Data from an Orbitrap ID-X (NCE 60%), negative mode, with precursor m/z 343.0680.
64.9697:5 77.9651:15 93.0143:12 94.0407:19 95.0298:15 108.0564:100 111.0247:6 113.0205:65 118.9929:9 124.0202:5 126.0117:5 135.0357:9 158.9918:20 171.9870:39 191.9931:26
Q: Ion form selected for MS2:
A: [M-H]-
Q: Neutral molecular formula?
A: C13H14F2N4O3S
Q: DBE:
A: 8
Q: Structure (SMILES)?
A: C(NS(=O)(=O)c1ccc(F)cc1F)C1CCC(c2ncn[nH]2)O1
Q: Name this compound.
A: 2,4-difluoro-N-{[(2R,5S)-5-(1H-1,2,4-triazol-5-yl)oxolan-2-yl]methyl}benzene-1-sulfonamide
